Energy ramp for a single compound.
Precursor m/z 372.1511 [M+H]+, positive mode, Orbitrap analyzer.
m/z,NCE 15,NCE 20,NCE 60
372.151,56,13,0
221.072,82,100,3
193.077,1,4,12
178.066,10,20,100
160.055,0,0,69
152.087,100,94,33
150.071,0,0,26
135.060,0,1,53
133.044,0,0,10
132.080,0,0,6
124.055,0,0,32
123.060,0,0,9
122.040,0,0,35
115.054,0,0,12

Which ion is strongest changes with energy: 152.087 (C9H11FN+) at the low end, 178.066 (C10H9FNO+) at the high end.
1. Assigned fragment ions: 221.072 C11H10FN2O2+, 193.077 C10H10FN2O+, 178.066 C10H9FNO+, 160.055 C10H7FN+, 152.087 C9H11FN+, 150.071 C9H9FN+, 135.060 C9H8F+, 124.055 C7H7FN+
2. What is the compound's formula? C20H19F2N3O2
3. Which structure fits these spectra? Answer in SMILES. O=C(NC1CCN(c2ccccc2F)C1=O)N1CCc2cc(F)ccc2C1
